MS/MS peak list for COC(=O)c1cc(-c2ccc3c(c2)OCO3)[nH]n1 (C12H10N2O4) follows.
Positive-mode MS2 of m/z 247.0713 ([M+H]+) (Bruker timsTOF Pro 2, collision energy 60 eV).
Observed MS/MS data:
102.0345   100; 75.0237   79 (C6H3+); 77.0391   51 (C6H5+); 160.0401   45; 104.0498   43; 130.0284   39; 101.0389   28; 74.0160   22 (C6H2+); 76.0195   19; 130.0403   12; 78.0350   12; 129.0338   9
